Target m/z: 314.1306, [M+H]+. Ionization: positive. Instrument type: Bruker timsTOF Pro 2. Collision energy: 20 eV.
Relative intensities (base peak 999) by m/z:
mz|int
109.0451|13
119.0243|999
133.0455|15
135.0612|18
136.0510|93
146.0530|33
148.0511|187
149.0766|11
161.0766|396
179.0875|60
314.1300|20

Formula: C17H16FN3O2
Name: 5-cyano-N-{[(2R,3S)-2-(4-fluorophenyl)oxolan-3-yl]methyl}-1H-pyrrole-3-carboxamide
Smiles: N#Cc1cc(C(=O)NCC2CCOC2c2ccc(F)cc2)c[nH]1
